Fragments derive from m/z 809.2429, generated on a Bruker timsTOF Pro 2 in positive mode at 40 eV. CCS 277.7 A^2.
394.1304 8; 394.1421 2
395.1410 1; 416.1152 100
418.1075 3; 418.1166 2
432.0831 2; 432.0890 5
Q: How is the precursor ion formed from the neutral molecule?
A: [2M+Na]+
Q: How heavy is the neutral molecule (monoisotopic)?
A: 393.1259
Q: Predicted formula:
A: C20H19N5O2S
Q: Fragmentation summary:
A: 416.1152 C20H19N5NaO2S+
